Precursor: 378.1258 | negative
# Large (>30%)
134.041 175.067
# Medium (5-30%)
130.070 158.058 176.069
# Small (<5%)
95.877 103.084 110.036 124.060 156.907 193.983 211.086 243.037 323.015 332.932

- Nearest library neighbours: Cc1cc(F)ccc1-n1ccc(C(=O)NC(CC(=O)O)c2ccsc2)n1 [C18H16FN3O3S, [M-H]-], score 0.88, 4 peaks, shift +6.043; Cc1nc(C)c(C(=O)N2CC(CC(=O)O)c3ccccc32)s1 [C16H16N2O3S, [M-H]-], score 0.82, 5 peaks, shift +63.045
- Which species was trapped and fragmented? [M-H]-
- Formulas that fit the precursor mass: C21H18FN3O3 (-0.4 ppm), C11H26ClN3O9 (-7.1 ppm), C15H27Cl2N5S (-8.8 ppm), C16H24ClF2N3OS (+9.0 ppm); 112 CHNOPSFCl formulas within 10 ppm
- Suggest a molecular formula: C21H18FN3O3
- Major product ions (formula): 175.067 C10H8FN2-
- Give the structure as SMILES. Cc1cc(F)ccc1-n1ccc(C(=O)N2Cc3ccccc3CC2C(=O)O)n1
- What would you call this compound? 2-[1-(4-fluoro-2-methylphenyl)-1H-pyrazole-3-carbonyl]-1,2,3,4-tetrahydroisoquinoline-3-carboxylic acid
- MS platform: Bruker timsTOF Pro 2
- Collision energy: 40 eV
- Collision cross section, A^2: 203.2
